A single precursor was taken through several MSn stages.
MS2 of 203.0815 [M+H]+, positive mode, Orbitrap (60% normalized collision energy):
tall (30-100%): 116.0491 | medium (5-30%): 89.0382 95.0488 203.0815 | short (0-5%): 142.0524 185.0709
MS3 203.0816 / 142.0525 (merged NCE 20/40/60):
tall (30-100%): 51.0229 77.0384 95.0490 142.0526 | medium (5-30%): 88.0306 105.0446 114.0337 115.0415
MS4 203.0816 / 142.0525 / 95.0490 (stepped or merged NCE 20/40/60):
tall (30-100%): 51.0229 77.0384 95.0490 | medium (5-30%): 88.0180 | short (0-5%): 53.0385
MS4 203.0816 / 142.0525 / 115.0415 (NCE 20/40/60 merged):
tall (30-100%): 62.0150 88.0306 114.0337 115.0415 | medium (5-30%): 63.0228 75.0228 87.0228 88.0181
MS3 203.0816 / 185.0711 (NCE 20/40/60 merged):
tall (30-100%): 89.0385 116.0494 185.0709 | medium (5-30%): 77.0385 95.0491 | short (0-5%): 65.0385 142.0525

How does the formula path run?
C11H11N2O2+, minus C2H5O2 gives C9H6N2+, minus CHN gives C8H5N+
C11H11N2O2+, minus H2O gives C11H9N2O+
Identify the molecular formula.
C11H10N2O2
Translate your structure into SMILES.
Cn1nc(C(=O)O)cc1-c1ccccc1
